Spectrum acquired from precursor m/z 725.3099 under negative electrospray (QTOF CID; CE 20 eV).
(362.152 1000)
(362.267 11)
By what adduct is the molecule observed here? [2M-H]-. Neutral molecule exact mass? 363.1583. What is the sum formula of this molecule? C21H21N3O3. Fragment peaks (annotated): 362.152 C21H20N3O3-.
